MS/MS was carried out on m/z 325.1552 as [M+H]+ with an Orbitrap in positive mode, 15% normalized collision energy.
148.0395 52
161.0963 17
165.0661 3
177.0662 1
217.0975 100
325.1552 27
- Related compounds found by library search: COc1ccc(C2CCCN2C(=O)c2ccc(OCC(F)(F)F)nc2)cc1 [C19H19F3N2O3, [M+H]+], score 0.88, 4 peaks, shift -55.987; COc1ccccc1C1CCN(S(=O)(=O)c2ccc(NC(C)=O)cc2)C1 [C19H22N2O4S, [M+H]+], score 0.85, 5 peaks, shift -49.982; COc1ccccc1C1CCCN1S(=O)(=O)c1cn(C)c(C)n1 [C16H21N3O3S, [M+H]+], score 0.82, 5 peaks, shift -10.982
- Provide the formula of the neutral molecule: C19H20N2O3
- Substructures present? amide, methoxy, benzene ring, pyrrolidine
- Structure, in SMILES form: c1c(C(N)=O)cccc1C(=O)N1CCCC1c1ccccc1OC
